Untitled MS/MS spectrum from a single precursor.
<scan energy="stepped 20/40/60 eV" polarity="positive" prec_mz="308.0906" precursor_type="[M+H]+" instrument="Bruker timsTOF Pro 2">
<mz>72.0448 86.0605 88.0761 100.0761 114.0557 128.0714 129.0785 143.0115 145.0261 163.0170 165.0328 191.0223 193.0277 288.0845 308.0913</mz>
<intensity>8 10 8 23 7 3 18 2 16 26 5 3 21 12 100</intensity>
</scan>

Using [M+H]+, the arithmetic 308.0906 - 1.0073 gives 307.0833 Da for M.
Accurate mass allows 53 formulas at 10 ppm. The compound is C13H13F4NO3 (+0.5 ppm, 6 rings plus double bonds).
Explained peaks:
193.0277 C8H5F4O+, loss of C5H9NO2
163.0170 C7H3F4+, loss of C6H11NO3
145.0261 C7H4F3+, loss of C6H10FNO3
129.0785 C6H11NO2+, loss of C7H3F4O
100.0761 C5H10NO+, loss of C8H4F4O2; methylene-morpholinium
Substructures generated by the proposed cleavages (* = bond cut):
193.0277 *COc1ccc(F)c(C(F)(F)F)c1
163.0170 *c1ccc(F)c(C(F)(F)F)c1
129.0785 *CC(=O)N1CCOCC1
The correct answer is 2-[4-fluoro-3-(trifluoromethyl)phenoxy]-1-(morpholin-4-yl)ethan-1-one, C13H13F4NO3, SMILES O=C(COc1ccc(F)c(C(F)(F)F)c1)N1CCOCC1.
